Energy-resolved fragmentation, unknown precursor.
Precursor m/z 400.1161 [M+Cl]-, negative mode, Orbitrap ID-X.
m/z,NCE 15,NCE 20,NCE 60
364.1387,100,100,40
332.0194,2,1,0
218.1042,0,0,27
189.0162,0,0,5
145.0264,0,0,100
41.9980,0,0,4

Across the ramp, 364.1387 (C17H17F3N5O-) is the base peak at the low end and 145.0264 (C7H4F3-) at the high end.
Peak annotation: 364.1387 C17H17F3N5O-; 218.1042 C10H12N5O-; 145.0264 C7H4F3-
Top-ranked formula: C17H18F3N5O
Structure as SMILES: CN1CCN(c2ncc(NC(=O)c3ccc(C(F)(F)F)cc3)cn2)CC1
